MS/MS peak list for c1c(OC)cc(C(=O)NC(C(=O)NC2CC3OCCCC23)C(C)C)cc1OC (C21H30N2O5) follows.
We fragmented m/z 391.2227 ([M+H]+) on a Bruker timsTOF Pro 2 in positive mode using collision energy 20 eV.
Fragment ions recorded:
128.1073 <100> C7H14NO+
236.1288 <71> C13H18NO3+
264.1236 <71> C14H18NO4+
165.0551 <22> C9H9O3+
111.0808 <6> C7H11O+
391.2213 <4> C21H31N2O5+
